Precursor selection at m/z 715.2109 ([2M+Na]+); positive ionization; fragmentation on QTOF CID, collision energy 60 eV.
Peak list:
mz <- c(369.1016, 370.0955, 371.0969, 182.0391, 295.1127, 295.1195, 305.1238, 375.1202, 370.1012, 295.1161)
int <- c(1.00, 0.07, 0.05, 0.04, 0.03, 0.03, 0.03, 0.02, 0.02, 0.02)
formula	C16H18N4O3S
